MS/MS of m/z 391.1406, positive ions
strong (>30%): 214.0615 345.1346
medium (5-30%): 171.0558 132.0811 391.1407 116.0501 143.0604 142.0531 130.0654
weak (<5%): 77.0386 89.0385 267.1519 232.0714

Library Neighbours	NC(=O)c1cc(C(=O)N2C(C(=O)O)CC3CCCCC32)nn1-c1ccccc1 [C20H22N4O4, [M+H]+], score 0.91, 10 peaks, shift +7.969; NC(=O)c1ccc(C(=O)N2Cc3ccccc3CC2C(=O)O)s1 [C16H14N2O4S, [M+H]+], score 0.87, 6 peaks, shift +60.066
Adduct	[M+H]+
Formula	C21H18N4O4
Precursor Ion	C21H19N4O4+
Fragments	345.1346 C20H17N4O2+, 214.0615 C11H8N3O2+, 171.0558 C10H7N2O+
Neutral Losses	CH2O2 (formic acid (or H2O + CO)) to 345.1346
Rdbe	15
Smiles	NC(=O)c1cc(C(=O)N2Cc3ccccc3CC2C(=O)O)nn1-c1ccccc1
Instrument	Bruker timsTOF Pro 2
Collision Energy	stepped 20/40/60 eV
Ccs	195.7
